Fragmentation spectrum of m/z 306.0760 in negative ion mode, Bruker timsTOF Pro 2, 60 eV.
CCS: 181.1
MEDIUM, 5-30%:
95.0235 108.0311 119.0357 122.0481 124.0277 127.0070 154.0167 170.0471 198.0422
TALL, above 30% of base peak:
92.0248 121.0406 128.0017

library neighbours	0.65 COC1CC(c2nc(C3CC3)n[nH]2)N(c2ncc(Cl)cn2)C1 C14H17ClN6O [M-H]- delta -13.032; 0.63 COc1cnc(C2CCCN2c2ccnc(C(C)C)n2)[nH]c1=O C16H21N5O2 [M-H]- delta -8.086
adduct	[M-H]-
formula	C13H14ClN5O2
groups	methoxy; pyrrolidine; pyrimidine; aryl chloride
smiles	COc1cnc(C2CCCN2c2ncncc2Cl)[nH]c1=O
